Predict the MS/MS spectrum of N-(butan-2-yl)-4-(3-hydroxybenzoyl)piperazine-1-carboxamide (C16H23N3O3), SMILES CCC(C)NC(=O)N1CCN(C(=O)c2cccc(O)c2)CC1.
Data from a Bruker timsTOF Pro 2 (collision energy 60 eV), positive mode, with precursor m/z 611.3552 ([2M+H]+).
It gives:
93.0349 = 3.7 [C6H5O+], 121.0293 = 100.0 [C7H5O2+], 164.0715 = 6.0 [C9H10NO2+], 207.1136 = 67.8 [C11H15N2O2+]
Collision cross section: 232.4
